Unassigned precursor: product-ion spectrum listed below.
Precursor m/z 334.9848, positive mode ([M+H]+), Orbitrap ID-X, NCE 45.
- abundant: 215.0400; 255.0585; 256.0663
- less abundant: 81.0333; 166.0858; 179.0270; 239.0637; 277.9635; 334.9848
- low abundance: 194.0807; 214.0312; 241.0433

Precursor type [M+H]+; M(neutral) = 334.9848 - 1.0073 = 333.9775 Da.
Elemental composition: C14H11BrN2OS, -0.1 ppm, RDBE 10.
Interpreting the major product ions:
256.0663 C14H12N2OS+, loss of a bromine radical (Br)
255.0585 C14H11N2OS+, loss of hydrogen bromide (BrH)
241.0433 C13H9N2OS+, loss of CH3Br
239.0637 C14H11N2S+, loss of BrHO
179.0270 C8H7N2OS+, loss of C6H5Br
Rough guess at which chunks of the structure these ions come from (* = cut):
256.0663 *c1ccc(-c2c(C)sc3ncn(C)c(=O)c23)cc1
255.0585 *c1ccc(-c2c(C)sc3ncn(C)c(=O)c23)cc1
179.0270 *c1c(C)sc2ncn(C)c(=O)c12
Annotation: Cc1sc2ncn(C)c(=O)c2c1-c1ccc(Br)cc1, C14H11BrN2OS
